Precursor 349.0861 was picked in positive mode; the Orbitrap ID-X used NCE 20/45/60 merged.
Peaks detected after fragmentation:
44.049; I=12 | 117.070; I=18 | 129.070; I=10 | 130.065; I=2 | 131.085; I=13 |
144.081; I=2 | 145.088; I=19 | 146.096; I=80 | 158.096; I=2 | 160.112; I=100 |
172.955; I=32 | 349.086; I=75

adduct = [M+H]+
formula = C18H18Cl2N2O
smiles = CN1CCc2ccccc2C1CNC(=O)c1ccc(Cl)c(Cl)c1
name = BPR1M97
